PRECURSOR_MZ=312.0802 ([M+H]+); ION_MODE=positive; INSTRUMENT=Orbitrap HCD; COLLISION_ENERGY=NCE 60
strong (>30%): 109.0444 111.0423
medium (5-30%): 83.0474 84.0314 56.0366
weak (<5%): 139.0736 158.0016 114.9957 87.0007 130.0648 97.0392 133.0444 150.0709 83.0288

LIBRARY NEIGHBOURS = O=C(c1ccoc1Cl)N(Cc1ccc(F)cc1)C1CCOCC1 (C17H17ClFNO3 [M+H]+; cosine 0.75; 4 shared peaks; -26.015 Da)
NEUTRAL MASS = 311.0740
FORMULA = C13H14FN3O3S
SMILES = CCOc1ncc(NS(=O)(=O)Cc2ccccc2F)cn1
